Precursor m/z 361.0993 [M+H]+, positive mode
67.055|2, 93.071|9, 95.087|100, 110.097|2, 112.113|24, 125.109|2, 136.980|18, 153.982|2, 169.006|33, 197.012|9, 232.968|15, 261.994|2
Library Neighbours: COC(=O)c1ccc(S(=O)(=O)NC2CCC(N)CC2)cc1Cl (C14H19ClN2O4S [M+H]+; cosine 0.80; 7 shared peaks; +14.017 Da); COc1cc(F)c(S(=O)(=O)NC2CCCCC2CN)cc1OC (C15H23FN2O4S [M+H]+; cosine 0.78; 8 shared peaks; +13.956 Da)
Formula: C15H21ClN2O4S
Smiles: COC(=O)c1ccc(S(=O)(=O)NC2CCCCC2CN)cc1Cl
Name: methyl 4-{[2-(aminomethyl)cyclohexyl]sulfamoyl}-2-chlorobenzoate
Instrument: Bruker timsTOF Pro 2
Collision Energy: 40 eV
Ccs: 188.5
